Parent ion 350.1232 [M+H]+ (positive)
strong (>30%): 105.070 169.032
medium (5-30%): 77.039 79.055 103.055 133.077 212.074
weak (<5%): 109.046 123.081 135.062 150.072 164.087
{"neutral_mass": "349.1148", "formula": "C18H20FNO3S", "precursor_ion": "C18H21FNO3S+", "fragments": "212.074 C10H14NO2S+, 169.032 C8H9O2S+, 105.070 C8H9+", "smiles": "c1cc(CC)ccc1S(=O)(=O)N1CCOCC1c1cccc(F)c1", "instrument": "Bruker timsTOF Pro 2", "collision_energy": "40 eV", "ccs": "170.9"}
